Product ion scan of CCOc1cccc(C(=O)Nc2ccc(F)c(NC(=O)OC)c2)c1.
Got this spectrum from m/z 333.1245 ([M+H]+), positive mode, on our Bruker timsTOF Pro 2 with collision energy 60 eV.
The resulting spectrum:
|MZ|I (%)|
|---|---|
|77.040|100|
|121.066|96|
|93.034|81|
|91.055|65|
|121.029|65|
|149.062|52|
|123.037|36|
|151.031|28|
